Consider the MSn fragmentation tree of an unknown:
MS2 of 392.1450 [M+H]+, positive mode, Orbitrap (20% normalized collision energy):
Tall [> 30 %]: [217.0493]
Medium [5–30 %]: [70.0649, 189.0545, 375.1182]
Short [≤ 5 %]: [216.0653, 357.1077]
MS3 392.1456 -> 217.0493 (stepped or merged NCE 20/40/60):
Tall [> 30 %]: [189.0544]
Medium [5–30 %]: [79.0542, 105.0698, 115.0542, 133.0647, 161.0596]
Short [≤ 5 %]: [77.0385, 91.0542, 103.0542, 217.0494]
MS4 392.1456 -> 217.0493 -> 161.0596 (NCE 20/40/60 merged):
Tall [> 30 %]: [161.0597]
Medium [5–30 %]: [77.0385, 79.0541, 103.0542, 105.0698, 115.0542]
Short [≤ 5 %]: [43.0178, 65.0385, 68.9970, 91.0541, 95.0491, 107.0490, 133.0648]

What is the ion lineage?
C18H22N3O7+ -(C6H13N3O3)-> C12H9O4+ -(C2O2)-> C10H9O2+
{"formula": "C18H21N3O7", "smiles": "Cc1c(CC(=O)NC(CCCNC(N)=O)C(=O)O)c(=O)oc2cc(O)ccc12", "name": "EiM07-20341"}
